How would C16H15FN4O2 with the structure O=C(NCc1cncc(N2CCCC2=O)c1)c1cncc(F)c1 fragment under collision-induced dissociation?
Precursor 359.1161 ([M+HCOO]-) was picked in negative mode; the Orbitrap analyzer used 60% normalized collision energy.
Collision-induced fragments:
{"mz": [41.9980, 44.9977, 50.0031, 76.0186, 96.0249, 143.0607, 161.0712, 216.0769],
 "rel_int": [6, 13, 3, 5, 100, 3, 12, 13],
 "assignment": ["CNO-", "", "C3N-", "C5H2N-", "C5H3FN-", "", "", "C11H10N3O2-"]}
